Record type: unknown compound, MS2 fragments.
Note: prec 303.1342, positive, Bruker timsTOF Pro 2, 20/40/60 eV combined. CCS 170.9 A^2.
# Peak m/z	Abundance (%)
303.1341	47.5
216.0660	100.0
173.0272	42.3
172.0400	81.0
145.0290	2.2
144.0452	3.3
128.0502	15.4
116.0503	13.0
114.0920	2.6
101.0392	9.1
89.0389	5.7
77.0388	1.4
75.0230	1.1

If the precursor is [M+H]+, then M = 303.1342 - 1.0073 = 302.1269 Da.
Accurate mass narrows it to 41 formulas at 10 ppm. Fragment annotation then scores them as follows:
C16H18N2O4 +0.9 ppm, 85%
C8H22N4O6S +3.0 ppm, 74%
C9H15FN8O3 +6.0 ppm, 77%
Top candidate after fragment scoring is C16H18N2O4 at +0.9 ppm with RDBE 9.
The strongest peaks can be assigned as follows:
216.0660 C12H10NO3+, loss of morpholine (C4H9NO)
172.0400 C10H6NO2+, loss of C6H13NO2
144.0452 C9H6NO+, loss of C7H13NO3
101.0392 C8H5+, loss of C8H14N2O4
Substructure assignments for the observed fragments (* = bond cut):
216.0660 *CCNC(=O)c1cc2ccccc2oc1=O
Solution: N-[2-(morpholin-4-yl)ethyl]-2-oxo-2H-chromene-3-carboxamide (C16H18N2O4), SMILES O=C(NCCN1CCOCC1)c1cc2ccccc2oc1=O.
